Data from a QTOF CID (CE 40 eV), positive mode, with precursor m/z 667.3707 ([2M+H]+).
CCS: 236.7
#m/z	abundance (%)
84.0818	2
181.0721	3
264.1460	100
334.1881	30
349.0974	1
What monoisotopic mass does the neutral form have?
333.1801
Assigned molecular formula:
C16H23N5O3
Interpreted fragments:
334.1881 C16H24N5O3+; 264.1460 C12H18N5O2+; 181.0721 C7H9N4O2+
Indicative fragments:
84.0818 = tetrahydropyridinium (piperidine type)
Anyone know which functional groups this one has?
amide; nitrile; piperidine; pyrimidine
Structure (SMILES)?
c1(NC2CCN(C(=O)C(C)C)CC2)c(C#N)c(=O)n(C)c(=O)n1C
